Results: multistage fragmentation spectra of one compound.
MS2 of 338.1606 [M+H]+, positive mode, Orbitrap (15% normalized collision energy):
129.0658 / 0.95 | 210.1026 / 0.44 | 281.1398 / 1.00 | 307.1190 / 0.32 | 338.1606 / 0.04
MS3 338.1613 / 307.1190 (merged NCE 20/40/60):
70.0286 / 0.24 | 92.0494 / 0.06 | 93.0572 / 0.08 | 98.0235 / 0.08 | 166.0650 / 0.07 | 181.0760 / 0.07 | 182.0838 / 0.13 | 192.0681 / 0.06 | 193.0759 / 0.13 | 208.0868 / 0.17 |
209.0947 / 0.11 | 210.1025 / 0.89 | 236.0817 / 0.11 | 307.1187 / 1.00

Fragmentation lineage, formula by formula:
C18H20N5O2+, minus CH5N gives C17H15N4O2+
FORMULA: C18H19N5O2
SMILES: CNC(=O)NCCC(=O)Nc1ccc(-n2ncc3ccccc32)cc1
